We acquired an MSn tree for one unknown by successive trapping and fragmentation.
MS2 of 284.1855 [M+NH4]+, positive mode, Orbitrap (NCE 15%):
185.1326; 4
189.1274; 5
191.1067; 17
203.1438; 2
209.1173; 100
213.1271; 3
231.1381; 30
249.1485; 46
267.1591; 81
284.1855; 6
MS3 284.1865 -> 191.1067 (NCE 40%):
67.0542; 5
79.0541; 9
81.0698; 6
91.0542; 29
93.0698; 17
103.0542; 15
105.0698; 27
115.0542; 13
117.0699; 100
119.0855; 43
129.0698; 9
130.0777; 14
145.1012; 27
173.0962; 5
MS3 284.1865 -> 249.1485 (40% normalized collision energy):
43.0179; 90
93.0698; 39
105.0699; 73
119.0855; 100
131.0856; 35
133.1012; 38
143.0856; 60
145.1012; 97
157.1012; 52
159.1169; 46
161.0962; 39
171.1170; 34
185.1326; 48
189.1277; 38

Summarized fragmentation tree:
C15H26NO4+ -(C3H11NO2)-> C12H15O2+
C15H26NO4+ -(H5NO)-> C15H21O3+
{"formula": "C15H22O4", "class": "Organic oxygen compounds > Organooxygen compounds > Alcohols and polyols", "np_class": "Terpenoids / Sesquiterpenoids / Iphionane sesquiterpenoids", "name": "Cyperanic acid", "smiles": "C=C(C(=O)O)C1CCC2(C)CCC(O)C2(C(C)=O)C1", "main_family": "Asteraceae"}
